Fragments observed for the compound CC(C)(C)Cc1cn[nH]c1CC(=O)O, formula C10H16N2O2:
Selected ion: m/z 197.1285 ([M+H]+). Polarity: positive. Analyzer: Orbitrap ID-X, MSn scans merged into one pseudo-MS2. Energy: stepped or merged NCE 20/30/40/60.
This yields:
 m/z (Th)   int [%]
  42.0338        16
  52.0182         3
  53.0260         4
  54.0338        12
  66.0337        19
  68.0493        22
  95.0602       100
 109.0759        32
 151.1230        45
 169.1336         5
 197.1285        15
